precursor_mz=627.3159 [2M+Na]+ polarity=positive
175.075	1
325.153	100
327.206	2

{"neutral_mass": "302.1630", "formula": "C17H22N2O3", "precursor_ion": "C34H44N4NaO6+", "fragments": "325.153 C17H22N2NaO3+", "name": "(3S,4S)-1-(3-cyclopropyl-4-methoxybenzoyl)-4-methylpyrrolidine-3-carboxamide", "smiles": "c1cc(OC)c(C2CC2)cc1C(=O)N1CC(C)C(C(N)=O)C1", "instrument": "Bruker timsTOF Pro 2", "collision_energy": "40 eV", "ccs": "254.5"}
